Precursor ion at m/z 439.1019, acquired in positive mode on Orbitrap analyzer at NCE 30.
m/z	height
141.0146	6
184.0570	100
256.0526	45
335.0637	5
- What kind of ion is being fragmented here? [M+H]+
- Predicted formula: C24H17ClF2N2O2
- Top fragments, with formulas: 256.0526 C15H11ClNO+; 184.0570 C9H8F2NO+; 141.0146 C7H3F2O+
- Identify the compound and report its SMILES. Cc1cc(C23c4ccccc4C(=O)N2CCN3C(=O)c2ccc(F)c(F)c2)ccc1Cl
- Which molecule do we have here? (R)-VU 6008667
